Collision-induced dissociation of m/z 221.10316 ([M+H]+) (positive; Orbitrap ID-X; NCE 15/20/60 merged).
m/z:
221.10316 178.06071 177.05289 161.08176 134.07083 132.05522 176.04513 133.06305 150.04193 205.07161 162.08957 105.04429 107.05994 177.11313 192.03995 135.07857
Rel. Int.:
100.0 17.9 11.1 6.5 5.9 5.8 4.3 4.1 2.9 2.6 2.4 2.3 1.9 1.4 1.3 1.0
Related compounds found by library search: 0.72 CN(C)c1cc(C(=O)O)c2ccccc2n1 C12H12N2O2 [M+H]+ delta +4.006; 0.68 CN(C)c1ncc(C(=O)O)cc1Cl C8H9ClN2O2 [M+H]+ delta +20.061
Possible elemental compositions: C10H12N4O2 (-0.6 ppm), C10H20OS2 (+1.5 ppm), C5H13ClN8 (+3.2 ppm)
What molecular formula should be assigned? C10H12N4O2
Fragment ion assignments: 178.06071 C8H8N3O2+; 177.05289 C8H7N3O2+; 176.04513 C8H6N3O2+; 161.08176 C8H9N4+; 134.07083 C7H8N3+; 133.06305 C7H7N3+; 132.05522 C7H6N3+
Functional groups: carboxylic acid, pyrimidine
Enter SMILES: c12ncnc(N(C)C)c1cc(C(=O)O)n2C
